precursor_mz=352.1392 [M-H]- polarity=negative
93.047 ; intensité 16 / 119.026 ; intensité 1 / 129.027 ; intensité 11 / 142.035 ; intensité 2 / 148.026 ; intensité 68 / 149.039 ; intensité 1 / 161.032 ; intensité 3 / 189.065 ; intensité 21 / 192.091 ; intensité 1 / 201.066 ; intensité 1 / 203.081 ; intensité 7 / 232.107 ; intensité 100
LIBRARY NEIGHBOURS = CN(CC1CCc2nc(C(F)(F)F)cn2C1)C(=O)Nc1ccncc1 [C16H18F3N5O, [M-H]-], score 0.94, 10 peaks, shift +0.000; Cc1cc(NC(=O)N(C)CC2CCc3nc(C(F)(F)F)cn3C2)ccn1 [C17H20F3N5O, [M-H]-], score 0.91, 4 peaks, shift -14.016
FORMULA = C16H18F3N5O
PRECURSOR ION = C16H17F3N5O-
FRAGMENTS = 232.107 C10H13F3N3-; 203.081 C9H10F3N2-; 189.065 C8H8F3N2-; 161.032 C6H4F3N2-; 129.027 C5H3F2N2-
SMILES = CN(CC1CCc2nc(C(F)(F)F)cn2C1)C(=O)Nc1cccnc1
INSTRUMENT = Bruker timsTOF Pro 2
COLLISION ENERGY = 40 eV
CCS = 184.9
